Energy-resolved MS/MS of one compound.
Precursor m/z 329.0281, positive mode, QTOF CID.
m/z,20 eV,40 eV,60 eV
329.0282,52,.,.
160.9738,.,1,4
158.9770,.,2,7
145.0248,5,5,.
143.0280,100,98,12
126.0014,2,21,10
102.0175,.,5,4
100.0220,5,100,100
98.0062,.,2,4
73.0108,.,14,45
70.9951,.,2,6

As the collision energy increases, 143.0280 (C5H7N2OS+) gives way to 100.0220 (C4H6NS+) as the dominant ion.
ADDUCT: [M+H]+
FRAGMENTS: 143.0280 C5H7N2OS+; 126.0014 C5H4NOS+; 100.0220 C4H6NS+
FORMULA: C14H14Cl2N2OS
SMILES: n1csc(C(=O)NC(C)(C)c2ccc(Cl)c(Cl)c2)c1C
